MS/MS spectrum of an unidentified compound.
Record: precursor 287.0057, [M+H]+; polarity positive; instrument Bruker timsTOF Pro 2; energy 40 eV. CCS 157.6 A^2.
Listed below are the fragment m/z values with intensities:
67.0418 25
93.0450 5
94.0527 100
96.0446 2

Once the [M+H]+ adduct is accounted for, M = 287.0057 - 1.0073 = 285.9984 Da.
Elemental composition C11H8ClFN2O2S (+1.8 ppm, RDBE 8), picked from 61 formulas within 10 ppm.
Formulas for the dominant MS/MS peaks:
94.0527 C5H6N2+, loss of C6H3ClFO2S
93.0450 C5H5N2+, loss of C6H4ClFO2S
Answer: C11H8ClFN2O2S, O=S(=O)(Nc1ccncc1)c1c(F)cccc1Cl
